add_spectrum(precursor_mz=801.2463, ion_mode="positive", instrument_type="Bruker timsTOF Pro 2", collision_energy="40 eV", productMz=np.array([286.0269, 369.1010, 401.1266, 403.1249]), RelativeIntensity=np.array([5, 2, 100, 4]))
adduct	[2M+H]+
formula	C21H21ClN2O4
precursor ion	C42H43Cl2N4O8+
smiles	COC(=O)c1cccc(C(=O)Nc2ccc(C(=O)N3CCCCC3)c(Cl)c2)c1
